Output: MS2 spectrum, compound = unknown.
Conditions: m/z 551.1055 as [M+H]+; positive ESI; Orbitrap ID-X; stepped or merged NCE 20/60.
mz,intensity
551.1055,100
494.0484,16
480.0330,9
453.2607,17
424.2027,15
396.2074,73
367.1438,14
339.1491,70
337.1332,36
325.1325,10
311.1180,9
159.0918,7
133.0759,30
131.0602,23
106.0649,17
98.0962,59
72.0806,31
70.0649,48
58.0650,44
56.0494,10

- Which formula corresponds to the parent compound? C25H23IN6O
- Any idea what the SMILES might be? CN1CCN(c2ccc3nc(-c4ccc5nc(-c6ccc(O)c(I)c6)[nH]c5c4)[nH]c3c2)CC1
